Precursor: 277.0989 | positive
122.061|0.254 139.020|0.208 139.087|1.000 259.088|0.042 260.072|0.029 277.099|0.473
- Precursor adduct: [M+H]+
- Give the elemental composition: C14H13FN2O3
- Precursor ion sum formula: C14H14FN2O3+
- Assign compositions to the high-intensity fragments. 259.088 C14H12FN2O2+, 139.020 C7H4FO2+
- Proposed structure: COc1cccc(CNC(=O)c2c(O)cccc2F)n1
- Identify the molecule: 2-fluoro-6-hydroxy-N-[(6-methoxypyridin-2-yl)methyl]benzamide
- MS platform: Bruker timsTOF Pro 2
- Collision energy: 20 eV
- CCS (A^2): 159.0
